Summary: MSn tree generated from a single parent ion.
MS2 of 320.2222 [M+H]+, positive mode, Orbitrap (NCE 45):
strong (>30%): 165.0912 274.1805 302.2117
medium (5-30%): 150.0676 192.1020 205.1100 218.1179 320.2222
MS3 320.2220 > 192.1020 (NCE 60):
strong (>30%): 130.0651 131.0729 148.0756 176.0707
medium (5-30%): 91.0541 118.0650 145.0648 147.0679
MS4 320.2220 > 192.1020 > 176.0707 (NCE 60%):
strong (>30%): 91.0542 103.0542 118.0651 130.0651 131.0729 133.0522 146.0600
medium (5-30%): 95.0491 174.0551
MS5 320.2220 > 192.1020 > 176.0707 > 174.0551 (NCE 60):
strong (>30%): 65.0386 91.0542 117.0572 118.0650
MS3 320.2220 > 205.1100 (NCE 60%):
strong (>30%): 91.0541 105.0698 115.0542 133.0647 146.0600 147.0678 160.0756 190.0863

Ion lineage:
C19H30NO3+ -(C8H16O)-> C11H14NO2+ -(CH4)-> C10H10NO2+ -(H2)-> C10H8NO2+
C19H30NO3+ -(C7H15O)-> C12H15NO2+
Composition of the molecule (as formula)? C19H29NO3. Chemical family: Tetrahydroisoquinolines. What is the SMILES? COc1cc2c(cc1OC)C1CC(O)C(CC(C)C)CN1CC2.
